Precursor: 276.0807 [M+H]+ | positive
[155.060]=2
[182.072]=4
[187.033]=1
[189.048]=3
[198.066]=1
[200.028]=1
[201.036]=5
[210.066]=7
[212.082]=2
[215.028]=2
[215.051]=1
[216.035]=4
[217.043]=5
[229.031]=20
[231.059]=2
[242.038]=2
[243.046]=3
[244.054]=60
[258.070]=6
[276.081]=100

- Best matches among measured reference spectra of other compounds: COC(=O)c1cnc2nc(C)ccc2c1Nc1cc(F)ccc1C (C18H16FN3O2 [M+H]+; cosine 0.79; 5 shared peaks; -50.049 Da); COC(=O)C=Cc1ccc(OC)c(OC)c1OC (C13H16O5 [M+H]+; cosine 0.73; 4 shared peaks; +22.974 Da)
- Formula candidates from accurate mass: C11H7F2N7 (+1.2 ppm), C13H13N3O2S (+2.1 ppm), C12H15ClFNO3 (+3.5 ppm), C11H18NO3PS (-3.9 ppm), C12H18ClNO2S (-4.6 ppm); 18 CHNOPSFCl formulas within 5 ppm
- Which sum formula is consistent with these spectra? C13H13N3O2S
- Classification: Bipyridines and oligopyridines
- Substructures: methoxy; thioether; pyridine
- Suggested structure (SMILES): COc1cc(-c2ccccn2)nc(C=NO)c1SC
- What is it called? Collismycin A
- Most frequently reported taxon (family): Streptomycetaceae
- MS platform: Orbitrap ID-X
- Collision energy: NCE 20/45/60 merged
